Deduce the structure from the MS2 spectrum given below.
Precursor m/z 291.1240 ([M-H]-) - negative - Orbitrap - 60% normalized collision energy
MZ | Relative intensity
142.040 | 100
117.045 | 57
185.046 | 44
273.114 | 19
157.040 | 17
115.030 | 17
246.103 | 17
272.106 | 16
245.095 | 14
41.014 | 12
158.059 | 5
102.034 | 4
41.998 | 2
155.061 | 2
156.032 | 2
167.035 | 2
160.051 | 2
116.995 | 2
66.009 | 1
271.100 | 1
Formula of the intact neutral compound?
C17H16N4O
Substructures:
amide, benzene ring
Best-matching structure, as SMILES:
Cc1cc(C)cc(C(=O)Nc2ccccc2-c2ncn[nH]2)c1
